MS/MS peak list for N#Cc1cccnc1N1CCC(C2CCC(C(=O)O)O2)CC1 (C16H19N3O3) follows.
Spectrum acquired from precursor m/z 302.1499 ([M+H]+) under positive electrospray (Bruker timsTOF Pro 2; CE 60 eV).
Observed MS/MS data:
peak 146.0721 7 = C8H8N3+
peak 132.0562 100 = C7H6N3+
peak 120.0561 6 = C6H6N3+
peak 105.0455 72 = C6H5N2+
peak 103.0298 70 = C6H3N2+
peak 91.0550 9 = C7H7+
peak 78.0348 34 = C5H4N+
peak 76.0189 9 = C5H2N+
